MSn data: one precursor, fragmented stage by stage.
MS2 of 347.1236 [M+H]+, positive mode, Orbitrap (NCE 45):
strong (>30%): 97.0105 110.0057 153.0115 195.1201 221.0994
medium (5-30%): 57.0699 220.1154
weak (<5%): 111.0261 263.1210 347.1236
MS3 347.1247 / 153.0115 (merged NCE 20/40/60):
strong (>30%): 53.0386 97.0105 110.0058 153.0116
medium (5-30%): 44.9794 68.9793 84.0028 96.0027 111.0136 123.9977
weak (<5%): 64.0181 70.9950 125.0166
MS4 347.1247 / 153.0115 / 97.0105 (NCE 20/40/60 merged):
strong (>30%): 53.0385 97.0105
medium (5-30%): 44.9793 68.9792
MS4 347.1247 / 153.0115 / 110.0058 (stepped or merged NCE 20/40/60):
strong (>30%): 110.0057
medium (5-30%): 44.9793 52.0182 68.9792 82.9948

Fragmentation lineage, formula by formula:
C18H23N2OS2+, minus C12H18S gives C6H5N2OS+, minus CN2O gives C5H5S+
C18H23N2OS2+, minus C12H18S gives C6H5N2OS+, minus CHNO gives C5H4NS+
{"formula": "C18H22N2OS2", "smiles": "CC(C)(C)C1CCc2c(C(=O)NN=Cc3cccs3)csc2C1"}
